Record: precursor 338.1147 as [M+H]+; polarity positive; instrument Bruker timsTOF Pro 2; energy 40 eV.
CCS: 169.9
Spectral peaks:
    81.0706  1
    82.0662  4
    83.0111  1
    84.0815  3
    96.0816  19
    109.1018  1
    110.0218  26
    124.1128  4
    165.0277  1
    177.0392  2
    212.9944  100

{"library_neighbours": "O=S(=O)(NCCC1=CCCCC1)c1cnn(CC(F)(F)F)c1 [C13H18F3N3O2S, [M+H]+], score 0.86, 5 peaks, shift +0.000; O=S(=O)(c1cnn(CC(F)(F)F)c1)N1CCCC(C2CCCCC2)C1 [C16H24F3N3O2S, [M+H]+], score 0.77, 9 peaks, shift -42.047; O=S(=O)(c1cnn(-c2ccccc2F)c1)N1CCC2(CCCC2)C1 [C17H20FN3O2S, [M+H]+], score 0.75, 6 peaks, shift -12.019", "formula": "C13H18F3N3O2S", "groups": "sulfonamide; piperidine; pyrazole; trifluoromethyl", "smiles": "O=S(=O)(c1cnn(CC(F)(F)F)c1)N1CCCC(C2CC2)C1"}
